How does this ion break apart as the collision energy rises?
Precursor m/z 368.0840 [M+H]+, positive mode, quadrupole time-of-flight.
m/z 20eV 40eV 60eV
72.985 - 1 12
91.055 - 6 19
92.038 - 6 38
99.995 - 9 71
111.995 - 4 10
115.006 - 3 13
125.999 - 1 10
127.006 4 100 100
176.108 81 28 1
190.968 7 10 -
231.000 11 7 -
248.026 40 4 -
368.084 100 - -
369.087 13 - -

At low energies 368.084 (C16H19ClN3O3S+) dominates the spectrum; 127.006 (C5H4ClN2+) does so at high energies.
1. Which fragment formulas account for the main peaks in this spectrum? 176.108 C11H14NO+; 127.006 C5H4ClN2+; 92.038 C5H4N2+; 91.055 C7H7+
2. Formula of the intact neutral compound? C16H18ClN3O3S
3. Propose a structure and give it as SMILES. CC1CN(S(=O)(=O)c2cc(Cl)cnc2N)C(c2ccccc2)CO1
4. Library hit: 5-chloro-3-[(2-methyl-5-phenylmorpholin-4-yl)sulfonyl]pyridin-2-amine
